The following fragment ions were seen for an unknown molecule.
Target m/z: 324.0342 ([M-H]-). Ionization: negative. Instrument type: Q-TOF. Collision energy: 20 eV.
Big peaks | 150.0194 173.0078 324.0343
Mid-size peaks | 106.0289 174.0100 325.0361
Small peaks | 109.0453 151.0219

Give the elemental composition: C14H12FNO5S. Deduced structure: Cc1cc(F)cc(S(=O)(=O)Nc2ccc(C(=O)O)cc2O)c1. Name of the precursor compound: 4-(3-fluoro-5-methylbenzenesulfonamido)-3-hydroxybenzoic acid.
